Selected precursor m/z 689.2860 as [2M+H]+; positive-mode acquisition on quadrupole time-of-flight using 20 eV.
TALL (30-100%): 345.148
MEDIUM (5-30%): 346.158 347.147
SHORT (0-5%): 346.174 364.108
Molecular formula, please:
C18H21ClN4O
